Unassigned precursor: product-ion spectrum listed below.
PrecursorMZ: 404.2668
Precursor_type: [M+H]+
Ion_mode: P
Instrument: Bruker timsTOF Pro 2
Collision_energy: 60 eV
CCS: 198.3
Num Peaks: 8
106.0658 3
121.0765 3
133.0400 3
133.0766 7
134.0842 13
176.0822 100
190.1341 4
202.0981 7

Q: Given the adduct [M+H]+, what is the neutral mass? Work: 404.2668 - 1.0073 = 403.2595 Da.
Formula: C21H33N5O3, +2.9 ppm, RDBE 8 (one of 29 candidates at 10 ppm).
Interpreting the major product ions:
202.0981 C11H12N3O+, loss of C10H22N2O2
190.1341 C11H16N3+, loss of C10H18N2O3
176.0822 C9H10N3O+, loss of C12H24N2O2
134.0842 C8H10N2+, loss of C13H24N3O3
133.0766 C8H9N2+, loss of C13H25N3O3
106.0658 C7H8N+, loss of C14H26N4O3
Conclusion: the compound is CN1CCN(c2ccc(CNC(=O)N3CCOC4(CCOCC4)CC3)cn2)CC1, formula C21H33N5O3.
